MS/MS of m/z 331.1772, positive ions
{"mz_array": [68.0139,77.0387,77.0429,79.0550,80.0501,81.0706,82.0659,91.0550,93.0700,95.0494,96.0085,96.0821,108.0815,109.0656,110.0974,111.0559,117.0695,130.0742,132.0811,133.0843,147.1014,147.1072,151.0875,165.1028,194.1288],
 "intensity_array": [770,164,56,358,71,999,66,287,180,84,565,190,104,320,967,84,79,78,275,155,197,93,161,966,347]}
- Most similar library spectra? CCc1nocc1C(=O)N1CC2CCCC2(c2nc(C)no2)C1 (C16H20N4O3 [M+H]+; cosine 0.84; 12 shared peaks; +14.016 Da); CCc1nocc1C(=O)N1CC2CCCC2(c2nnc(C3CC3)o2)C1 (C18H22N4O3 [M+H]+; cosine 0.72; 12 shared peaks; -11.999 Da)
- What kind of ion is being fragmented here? [M+H]+
- Which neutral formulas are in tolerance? C17H22N4O3 (+2.2 ppm), C16H27ClN2O3 (-3.3 ppm), C10H19FN10O2 (+6.9 ppm); 39 CHNOPSFCl formulas within 10 ppm
- So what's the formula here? C17H22N4O3
- How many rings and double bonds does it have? 9
- Functional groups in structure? amide, pyrrolidine
- Annotation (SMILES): Cc1noc(C23CCCC2CN(C(=O)c2conc2C(C)C)C3)n1
- Instrument: Bruker timsTOF Pro 2
- Energy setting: 60 eV
- Collision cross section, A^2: 174.1
